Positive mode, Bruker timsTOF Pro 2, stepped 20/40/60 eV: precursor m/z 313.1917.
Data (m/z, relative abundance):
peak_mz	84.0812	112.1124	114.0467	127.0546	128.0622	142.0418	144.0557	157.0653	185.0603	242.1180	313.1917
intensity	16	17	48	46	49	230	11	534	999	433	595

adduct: [M+H]+
formula: C19H24N2O2
smiles: COc1ccc2cc(C(=O)NCCCN3CCCC3)ccc2c1
